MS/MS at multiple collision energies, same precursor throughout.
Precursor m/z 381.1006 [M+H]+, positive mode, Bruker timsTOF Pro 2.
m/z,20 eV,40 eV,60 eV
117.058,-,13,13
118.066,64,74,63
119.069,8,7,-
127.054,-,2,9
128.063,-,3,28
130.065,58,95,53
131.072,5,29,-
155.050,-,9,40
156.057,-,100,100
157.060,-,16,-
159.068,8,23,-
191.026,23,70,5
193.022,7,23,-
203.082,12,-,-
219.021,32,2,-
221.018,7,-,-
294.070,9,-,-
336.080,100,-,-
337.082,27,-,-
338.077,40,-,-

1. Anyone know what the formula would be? C21H17ClN2O3
2. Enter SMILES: NC(=O)C1Cc2ccccc2N1C(=O)COc1ccc(Cl)c2ccccc12
